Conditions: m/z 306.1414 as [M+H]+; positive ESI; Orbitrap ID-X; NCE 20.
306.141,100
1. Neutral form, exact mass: 305.1340
2. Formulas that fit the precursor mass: C16H17F2N3O (+0.5 ppm), C11H23N5OS2 (-0.9 ppm), C11H15N9O2 (-2.4 ppm), C13H18F3N3O2 (-3.2 ppm), C14H22F2NO2P (-4.9 ppm); 13 CHNOPSFCl formulas within 5 ppm
3. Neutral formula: C16H17F2N3O
4. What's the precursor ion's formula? C16H18F2N3O+
5. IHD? 9
